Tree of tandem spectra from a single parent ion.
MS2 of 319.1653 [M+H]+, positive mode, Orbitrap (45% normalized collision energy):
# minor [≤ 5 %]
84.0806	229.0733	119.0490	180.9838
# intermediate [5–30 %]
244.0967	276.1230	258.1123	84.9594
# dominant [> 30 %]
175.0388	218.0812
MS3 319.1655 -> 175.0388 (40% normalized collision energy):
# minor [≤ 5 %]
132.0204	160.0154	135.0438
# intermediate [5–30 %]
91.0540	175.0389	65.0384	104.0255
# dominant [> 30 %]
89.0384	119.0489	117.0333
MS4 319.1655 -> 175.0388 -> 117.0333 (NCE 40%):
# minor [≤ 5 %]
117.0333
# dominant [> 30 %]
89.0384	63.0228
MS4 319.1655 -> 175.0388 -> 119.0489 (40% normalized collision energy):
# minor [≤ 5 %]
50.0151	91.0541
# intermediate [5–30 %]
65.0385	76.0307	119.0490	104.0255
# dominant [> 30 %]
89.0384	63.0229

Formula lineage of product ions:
C17H23N2O4+ -(C7H16N2O)-> C10H7O3+ -(C2H2O2)-> C8H5O+
C17H23N2O4+ -(C7H16N2O)-> C10H7O3+ -(C2O2)-> C8H7O+
Assigned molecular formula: C17H22N2O4
Connectivity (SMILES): COc1cccc2cc(C(=O)N3CCN(CC(C)O)CC3)oc12
